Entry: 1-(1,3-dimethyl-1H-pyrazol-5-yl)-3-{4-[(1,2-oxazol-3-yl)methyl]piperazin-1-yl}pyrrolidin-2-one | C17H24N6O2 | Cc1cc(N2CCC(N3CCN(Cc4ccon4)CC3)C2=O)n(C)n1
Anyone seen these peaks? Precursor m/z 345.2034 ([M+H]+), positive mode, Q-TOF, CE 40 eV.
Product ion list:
high, 30-100%:
124.0868 [C6H10N3+]
mid, 5-30%:
83.0617 [C4H7N2+], 96.0679 [C5H8N2+], 97.0769 [C5H9N2+], 136.0739 [C8H10NO+], 138.1051, 194.1283 [C10H16N3O+]
low, 0-5%:
176.0820 [C9H10N3O+]
Collision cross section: 191.5
